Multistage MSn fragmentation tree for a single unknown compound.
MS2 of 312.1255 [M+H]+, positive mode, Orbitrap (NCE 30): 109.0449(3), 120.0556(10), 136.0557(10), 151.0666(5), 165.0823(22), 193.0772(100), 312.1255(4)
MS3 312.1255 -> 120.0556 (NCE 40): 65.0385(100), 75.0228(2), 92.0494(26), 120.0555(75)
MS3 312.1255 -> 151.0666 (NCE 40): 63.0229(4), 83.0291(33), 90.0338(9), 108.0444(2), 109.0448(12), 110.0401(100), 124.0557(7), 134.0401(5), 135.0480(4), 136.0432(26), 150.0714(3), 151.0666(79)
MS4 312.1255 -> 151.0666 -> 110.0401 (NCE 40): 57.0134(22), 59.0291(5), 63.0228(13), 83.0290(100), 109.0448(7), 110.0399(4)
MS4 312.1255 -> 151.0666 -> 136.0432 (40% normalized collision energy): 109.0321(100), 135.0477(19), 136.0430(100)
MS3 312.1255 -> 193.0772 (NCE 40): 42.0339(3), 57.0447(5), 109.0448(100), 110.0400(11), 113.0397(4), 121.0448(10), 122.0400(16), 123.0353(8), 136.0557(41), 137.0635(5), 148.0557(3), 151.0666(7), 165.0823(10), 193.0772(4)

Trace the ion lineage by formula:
C16H15FN5O+ -(C10H9FN2O)-> C6H6N3+
C16H15FN5O+ -(C8H7N3O)-> C8H8FN2+ -(C2H3N)-> C6H5FN+
C16H15FN5O+ -(C8H7N3O)-> C8H8FN2+ -(CH3)-> C7H5FN2+
C16H15FN5O+ -(C6H5N3)-> C10H10FN2O+
Formula	C16H14FN5O
Smiles	CC(=NNC(=O)Cn1nc2ccccc2n1)c1ccc(F)cc1
